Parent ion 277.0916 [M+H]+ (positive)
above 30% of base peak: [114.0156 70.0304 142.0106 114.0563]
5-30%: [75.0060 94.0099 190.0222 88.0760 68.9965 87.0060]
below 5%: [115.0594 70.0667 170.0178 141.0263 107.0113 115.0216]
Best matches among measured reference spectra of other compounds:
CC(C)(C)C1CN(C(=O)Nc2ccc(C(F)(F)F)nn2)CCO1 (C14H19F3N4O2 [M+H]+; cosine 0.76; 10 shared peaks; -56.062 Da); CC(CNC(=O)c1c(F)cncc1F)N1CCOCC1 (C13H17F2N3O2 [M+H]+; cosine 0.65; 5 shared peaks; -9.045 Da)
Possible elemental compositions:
C11H15F2N2O2P (+1.5 ppm), C10H11F3N4O2 (+3.3 ppm), C12H17FO4S (+4.2 ppm), C5H12ClF3N8 (+6.4 ppm); 32 CHNOPSFCl formulas within 10 ppm
Molecular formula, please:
C10H11F3N4O2
Notes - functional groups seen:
urea, morpholine, trifluoromethyl
Q: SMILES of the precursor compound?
O=C(Nc1ccc(C(F)(F)F)nn1)N1CCOCC1
MS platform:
Bruker timsTOF Pro 2
Collision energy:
60 eV
Collision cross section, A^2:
158.5
